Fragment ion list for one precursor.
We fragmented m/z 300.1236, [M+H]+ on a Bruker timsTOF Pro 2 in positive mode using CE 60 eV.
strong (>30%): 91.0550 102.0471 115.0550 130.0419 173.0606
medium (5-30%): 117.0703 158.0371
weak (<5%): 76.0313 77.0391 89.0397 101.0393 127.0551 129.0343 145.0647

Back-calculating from [M+H]+, 300.1236 - 1.0073 yields a neutral mass of 299.1163 Da.
Note: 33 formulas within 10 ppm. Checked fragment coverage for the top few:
C10H17N7O2S -0.4 ppm, 100%
C17H17NO4 +1.9 ppm, 100%
C11H18N5O3P +5.3 ppm, 100%
Parsimony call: C17H17NO4 (+1.9 ppm, RDBE 10) beats C10H17N7O2S, which covers the fragments equally but needs more heteroatom kinds.
Fragment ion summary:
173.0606 C11H9O2+, loss of C6H9NO2
158.0371 C10H6O2+, loss of C7H12NO2
130.0419 C9H6O+, loss of C8H12NO3
117.0703 C9H9+, loss of C8H9NO4
115.0550 C9H7+, loss of C8H11NO4
102.0471 C8H6+, loss of C9H12NO4
91.0550 C7H7+, loss of C10H11NO4; benzyl/tropylium
Assign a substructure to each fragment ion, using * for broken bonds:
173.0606 *C(=O)c1coc2ccc(CC)cc12
158.0371 *Cc1ccc2occ(C(*)=O)c2c1
130.0419 *Cc1ccc2occ(*)c2c1
Structure: C#CCC(NC(=O)c1coc2ccc(CC)cc12)C(=O)OC (C17H17NO4).
